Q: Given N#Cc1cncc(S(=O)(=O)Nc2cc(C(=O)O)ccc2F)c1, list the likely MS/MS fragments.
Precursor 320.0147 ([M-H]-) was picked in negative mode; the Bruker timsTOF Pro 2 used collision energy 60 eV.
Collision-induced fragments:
strong (>30%): 90.0351 [C6H4N-] 103.0306 [C6H3N2-] 110.0416 [C6H5FN-] 192.0571
medium (5-30%): 91.0301 118.0402 119.0253 165.0453
CCS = 164.0
